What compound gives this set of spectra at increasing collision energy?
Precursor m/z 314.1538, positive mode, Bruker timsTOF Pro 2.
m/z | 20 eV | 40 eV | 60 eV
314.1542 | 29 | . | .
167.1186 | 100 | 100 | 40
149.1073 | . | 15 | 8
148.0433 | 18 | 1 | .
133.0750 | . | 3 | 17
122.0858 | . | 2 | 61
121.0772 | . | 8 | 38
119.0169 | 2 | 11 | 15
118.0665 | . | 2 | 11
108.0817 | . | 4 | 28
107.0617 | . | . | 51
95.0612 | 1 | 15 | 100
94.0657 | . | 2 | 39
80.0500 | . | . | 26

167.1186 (C9H15N2O+) dominates at low energy and 95.0612 (C5H7N2+) at high energy.
1. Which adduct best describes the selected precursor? [M+H-CH3OH]+
2. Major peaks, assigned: 167.1186 C9H15N2O+; 149.1073 C9H13N2+; 148.0433 C5H10NO2S+; 133.0750 C8H9N2+; 121.0772 C7H9N2+; 119.0169 C4H7O2S+; 118.0665 C8H8N+; 107.0617 C6H7N2+
3. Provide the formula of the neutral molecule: C15H27N3O4S
4. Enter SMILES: COC(C)(C)CS(=O)(=O)NCC1CCCOC1c1ccnn1C
